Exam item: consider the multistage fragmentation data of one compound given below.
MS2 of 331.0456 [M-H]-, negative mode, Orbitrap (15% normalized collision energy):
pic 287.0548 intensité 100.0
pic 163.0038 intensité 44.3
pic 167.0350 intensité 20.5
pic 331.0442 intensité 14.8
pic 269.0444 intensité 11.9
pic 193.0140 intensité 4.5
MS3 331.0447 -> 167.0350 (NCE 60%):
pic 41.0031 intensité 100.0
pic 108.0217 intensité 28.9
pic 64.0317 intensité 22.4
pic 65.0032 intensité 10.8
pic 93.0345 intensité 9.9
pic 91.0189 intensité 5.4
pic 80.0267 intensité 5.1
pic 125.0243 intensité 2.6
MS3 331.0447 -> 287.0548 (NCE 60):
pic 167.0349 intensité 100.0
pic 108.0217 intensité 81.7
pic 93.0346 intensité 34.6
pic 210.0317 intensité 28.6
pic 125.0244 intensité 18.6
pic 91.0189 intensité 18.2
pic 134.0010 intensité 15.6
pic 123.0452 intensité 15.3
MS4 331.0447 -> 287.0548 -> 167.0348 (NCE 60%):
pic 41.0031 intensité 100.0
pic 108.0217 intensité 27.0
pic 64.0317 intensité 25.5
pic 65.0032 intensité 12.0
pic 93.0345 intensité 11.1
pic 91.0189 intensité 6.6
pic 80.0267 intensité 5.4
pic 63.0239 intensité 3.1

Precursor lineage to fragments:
C16H11O8- -(C8H4O4)-> C8H7O4-
C16H11O8- -(CO2)-> C15H11O6- -(C7H4O2)-> C8H7O4-
State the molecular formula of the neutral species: C16H12O8. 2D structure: Oc1cc(C(=O)OC)cc(O)c1C(=O)c1c(O)cccc1C(=O)O.
